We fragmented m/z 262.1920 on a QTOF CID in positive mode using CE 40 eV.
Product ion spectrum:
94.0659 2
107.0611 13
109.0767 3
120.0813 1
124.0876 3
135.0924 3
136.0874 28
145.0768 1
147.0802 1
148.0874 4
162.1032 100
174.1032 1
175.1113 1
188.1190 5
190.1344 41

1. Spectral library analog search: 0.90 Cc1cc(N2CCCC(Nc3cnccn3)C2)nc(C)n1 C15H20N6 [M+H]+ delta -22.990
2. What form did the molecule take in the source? [M+H]+
3. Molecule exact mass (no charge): 261.1841
4. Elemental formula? C15H23N3O
5. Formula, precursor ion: C15H24N3O+
6. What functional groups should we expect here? piperidine; pyrimidine
7. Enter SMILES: Cc1cc(C)nc(N2CCCC(OCC3CC3)C2)n1
